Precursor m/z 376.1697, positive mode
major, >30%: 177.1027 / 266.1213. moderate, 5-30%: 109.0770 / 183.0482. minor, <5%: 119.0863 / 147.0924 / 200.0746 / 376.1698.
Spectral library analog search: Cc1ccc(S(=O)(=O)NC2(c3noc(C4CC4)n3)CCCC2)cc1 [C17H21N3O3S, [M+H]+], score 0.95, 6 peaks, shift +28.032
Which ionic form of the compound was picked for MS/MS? [M+H]+
What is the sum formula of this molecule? C19H25N3O3S
Top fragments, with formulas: 266.1213 C14H20NO2S+; 183.0482 C9H11O2S+; 177.1027 C10H13N2O+
Any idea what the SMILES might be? CCCc1ccc(S(=O)(=O)NC2(c3noc(C4CC4)n3)CCCC2)cc1
Instrument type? Bruker timsTOF Pro 2
Collision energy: 20 eV
Collision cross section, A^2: 191.7
